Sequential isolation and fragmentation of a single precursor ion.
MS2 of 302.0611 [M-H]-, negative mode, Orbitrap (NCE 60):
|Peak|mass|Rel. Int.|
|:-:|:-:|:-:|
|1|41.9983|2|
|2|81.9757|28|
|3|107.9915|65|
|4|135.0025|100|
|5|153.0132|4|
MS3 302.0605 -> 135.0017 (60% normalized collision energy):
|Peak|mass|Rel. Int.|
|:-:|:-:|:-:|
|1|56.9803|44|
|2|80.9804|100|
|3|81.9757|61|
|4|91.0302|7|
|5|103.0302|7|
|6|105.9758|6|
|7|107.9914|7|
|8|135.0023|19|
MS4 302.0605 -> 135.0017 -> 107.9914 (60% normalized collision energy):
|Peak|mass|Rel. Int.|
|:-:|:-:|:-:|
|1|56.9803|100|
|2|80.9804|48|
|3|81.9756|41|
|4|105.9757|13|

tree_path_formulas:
C14H12N3O3S- -(C8H9NO3)-> C6H3N2S- -(CHN)-> C5H2NS-
FORMULA	C14H13N3O3S
SMILES	O=C(O)C1CC2CCC1N2C(=O)c1ncnc2ccsc12
